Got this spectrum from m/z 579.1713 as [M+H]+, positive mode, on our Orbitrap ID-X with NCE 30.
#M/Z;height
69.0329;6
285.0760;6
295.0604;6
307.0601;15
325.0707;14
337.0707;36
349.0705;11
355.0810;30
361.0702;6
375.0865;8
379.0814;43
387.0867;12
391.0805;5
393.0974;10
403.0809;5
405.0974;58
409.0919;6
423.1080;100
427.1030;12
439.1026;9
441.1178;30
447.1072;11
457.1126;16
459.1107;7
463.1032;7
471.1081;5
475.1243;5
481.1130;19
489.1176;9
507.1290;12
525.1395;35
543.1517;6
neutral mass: 578.1636
precursor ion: C27H31O14+
fragments: 525.1395 C27H25O11+, 423.1080 C23H19O8+, 405.0974 C23H17O7+, 379.0814 C21H15O7+, 337.0707 C19H13O6+
formula: C27H30O14
rdbe: 13
class: Phenylpropanoids and polyketides / Flavonoids
np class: Shikimates and Phenylpropanoids > Flavonoids > Flavones
groups: phenol; alcohol; benzene ring
name: Isoviolanthin
smiles: CC1OC(c2c(O)c(C3OC(CO)C(O)C(O)C3O)c3oc(-c4ccc(O)cc4)cc(=O)c3c2O)C(O)C(O)C1O
main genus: Angiopteris
